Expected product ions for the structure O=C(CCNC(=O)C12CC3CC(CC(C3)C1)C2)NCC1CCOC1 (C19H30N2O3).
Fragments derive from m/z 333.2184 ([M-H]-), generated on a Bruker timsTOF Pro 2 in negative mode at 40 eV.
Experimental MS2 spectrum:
70.0304 (3%) = C3H4NO- | 112.0772 (19%) = C6H10NO- | 142.0871 (30%) = C7H12NO2- | 154.0872 (32%) = C8H12NO2- | 178.1245 (100%) = C11H16NO- | 333.2198 (21%) = C19H29N2O3-
CCS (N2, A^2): 187.8
